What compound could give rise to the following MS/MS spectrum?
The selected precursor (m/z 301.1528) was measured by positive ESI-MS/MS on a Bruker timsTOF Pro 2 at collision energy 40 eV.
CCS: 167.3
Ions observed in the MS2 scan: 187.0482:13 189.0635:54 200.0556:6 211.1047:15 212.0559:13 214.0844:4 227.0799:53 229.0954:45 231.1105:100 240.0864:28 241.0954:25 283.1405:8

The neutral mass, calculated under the [M+H]+ assumption, is 301.1528 - 1.0073 = 300.1455 Da.
Taking C15H19F3N2O from the 30 candidates at 10 ppm (+1.9 ppm error, RDBE 6).
Peak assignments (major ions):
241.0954 C12H12F3N2+, loss of C3H8O
240.0864 C12H11F3N2+, loss of C3H9O
231.1105 C11H14F3N2+, loss of C4H6O
229.0954 C11H12F3N2+, loss of C4H8O
227.0799 C11H10F3N2+, loss of C4H10O
211.1047 C11H13F2N2+, loss of C4H7FO
189.0635 C8H8F3N2+, loss of C7H12O
Q: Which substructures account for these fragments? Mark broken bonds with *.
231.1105 *Nc1cc(C(F)(F)F)ccc1N1CCCC1
229.0954 *Nc1cc(C(F)(F)F)ccc1N1CCCC1
227.0799 *Nc1cc(C(F)(F)F)ccc1N1CCCC1
Conclusion: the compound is CC(C)C(=O)Nc1cc(C(F)(F)F)ccc1N1CCCC1, formula C15H19F3N2O.
Other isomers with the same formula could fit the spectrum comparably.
